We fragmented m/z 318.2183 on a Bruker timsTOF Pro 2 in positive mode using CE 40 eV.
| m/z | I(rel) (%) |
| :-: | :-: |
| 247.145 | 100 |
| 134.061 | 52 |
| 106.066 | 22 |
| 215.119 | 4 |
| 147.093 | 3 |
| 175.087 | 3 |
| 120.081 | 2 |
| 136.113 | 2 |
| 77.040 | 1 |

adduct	[M+H]+
formula	C18H27N3O2
smiles	CCc1cncc(C(=O)N2CC(OC)CC2CN2CCCC2)c1
